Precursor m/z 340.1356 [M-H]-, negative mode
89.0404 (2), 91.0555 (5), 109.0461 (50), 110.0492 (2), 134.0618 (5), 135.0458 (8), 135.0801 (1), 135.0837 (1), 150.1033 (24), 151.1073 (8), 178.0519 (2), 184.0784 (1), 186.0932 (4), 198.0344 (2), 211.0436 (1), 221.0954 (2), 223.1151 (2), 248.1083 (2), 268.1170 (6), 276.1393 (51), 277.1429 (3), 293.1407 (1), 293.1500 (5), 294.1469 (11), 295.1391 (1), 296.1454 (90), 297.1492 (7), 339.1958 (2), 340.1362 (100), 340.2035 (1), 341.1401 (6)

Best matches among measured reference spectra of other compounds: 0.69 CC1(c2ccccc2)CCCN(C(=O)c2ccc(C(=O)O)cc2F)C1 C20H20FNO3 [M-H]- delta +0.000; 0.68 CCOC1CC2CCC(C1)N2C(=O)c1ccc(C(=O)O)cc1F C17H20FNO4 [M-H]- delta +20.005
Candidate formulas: C20H20FNO3 (+0.5 ppm), C13H20FN7OS (-1.6 ppm), C10H21F2N7O2S (-4.9 ppm), C20H23NO2S (-6.1 ppm), C13H25FNO6P (+7.4 ppm); 49 CHNOPSFCl formulas within 10 ppm
Which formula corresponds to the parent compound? C20H20FNO3
What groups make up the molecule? carboxylic acid, amide, benzene ring, aryl fluoride
What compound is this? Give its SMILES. O=C(O)Cc1cccc(C(=O)NC2(Cc3cccc(F)c3)CCC2)c1
Instrument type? Bruker timsTOF Pro 2
Collision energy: 20/40/60 eV combined
CCS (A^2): 188.9
